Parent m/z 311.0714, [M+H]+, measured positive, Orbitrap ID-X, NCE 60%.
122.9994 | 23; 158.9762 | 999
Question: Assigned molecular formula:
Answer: C15H16Cl2N2O
Question: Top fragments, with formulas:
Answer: 158.9762 C7H5Cl2+
Question: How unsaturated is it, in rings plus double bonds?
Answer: 8
Question: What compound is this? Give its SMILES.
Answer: CC(CNCc1cccc(Cl)c1Cl)Oc1ccccn1
